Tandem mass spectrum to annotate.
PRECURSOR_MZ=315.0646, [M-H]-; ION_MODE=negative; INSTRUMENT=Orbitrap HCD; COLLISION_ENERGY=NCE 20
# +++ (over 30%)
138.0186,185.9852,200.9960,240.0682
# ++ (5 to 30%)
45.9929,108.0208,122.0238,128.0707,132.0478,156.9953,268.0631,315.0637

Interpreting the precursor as [M-H]- gives M = 315.0646 + 1.0073, i.e. 316.0719 Da.
The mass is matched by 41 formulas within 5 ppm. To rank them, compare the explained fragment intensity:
C12H16N2O6S -3.3 ppm, 100%
C14H13N4O3P -2.1 ppm, 92%
C10H18F2N2O3S2 -2.6 ppm, 78%
Second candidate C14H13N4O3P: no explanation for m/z 132.0478. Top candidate C12H16N2O6S: C5H10NOS-.
Looks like C12H16N2O6S is the answer: fragments fit, -3.3 ppm, RDBE 6.
Observed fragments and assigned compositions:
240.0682 C11H14NO3S-, loss of CHNO3
200.9960 C6H5N2O4S-, loss of C6H10O2
185.9852 C6H4NO4S-, loss of C6H11NO2
132.0478 C5H10NOS-, loss of C7H5NO5
122.0238 C6H4NO2-, loss of C6H11NO4S
ID: OC(=O)C(CC(C)C)NS(=O)(=O)c1ccccc1[N+](=O)[O-]  FORMULA: C12H16N2O6S
